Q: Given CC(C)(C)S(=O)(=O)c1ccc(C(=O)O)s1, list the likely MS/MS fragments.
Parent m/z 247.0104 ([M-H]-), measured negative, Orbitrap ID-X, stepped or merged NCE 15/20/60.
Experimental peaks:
SHORT, ≤ 5 %: m/z 247.0097 [C9H11O4S2-]
MEDIUM, 5–30 %: m/z 63.9619 [O2S-] 80.9799 [C4HS-] 81.9878 [C4H2S-] 97.9826 [C4H2OS-]
TALL, > 30 %: m/z 56.9799 [C2HS-] 203.0197 [C8H11O2S2-]
